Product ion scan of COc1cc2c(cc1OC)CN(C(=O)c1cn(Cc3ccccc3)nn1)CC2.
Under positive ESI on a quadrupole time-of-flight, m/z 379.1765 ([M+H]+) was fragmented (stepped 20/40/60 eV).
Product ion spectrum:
91.0549	100
131.0738	4
146.0674	5
148.0762	7
158.0610	9
160.0764	33
176.0714	10
192.1029	71
231.1132	3
351.1719	3
379.1769	20
